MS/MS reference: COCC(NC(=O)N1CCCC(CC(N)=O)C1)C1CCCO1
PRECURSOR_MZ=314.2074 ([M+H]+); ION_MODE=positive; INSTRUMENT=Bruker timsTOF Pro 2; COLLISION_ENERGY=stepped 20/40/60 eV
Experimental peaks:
126.0918 <100>
314.2079 <73>
143.1183 <58>
282.1816 <50>
169.0975 <21>
124.0761 <12>
81.0705 <11>
84.0814 <8>
Ion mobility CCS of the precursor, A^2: 170.8
